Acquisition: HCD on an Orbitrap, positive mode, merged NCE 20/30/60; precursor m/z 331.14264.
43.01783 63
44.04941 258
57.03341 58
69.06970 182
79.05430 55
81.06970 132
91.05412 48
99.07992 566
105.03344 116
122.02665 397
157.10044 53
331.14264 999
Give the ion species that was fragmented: [M+H]+
State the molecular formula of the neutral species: C13H22N4O4S
Assign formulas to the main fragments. 122.02665 C3H8NO2S+, 99.07992 C6H11O+, 44.04941 C2H6N+
What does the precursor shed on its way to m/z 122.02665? C10H15N3O2
Anyone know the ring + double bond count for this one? 5
What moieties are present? amide; sulfonamide; pyrazole
Best-matching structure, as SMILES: CN(CC(=O)Nc1cnn(CC2CCOCC2)c1)S(C)(=O)=O
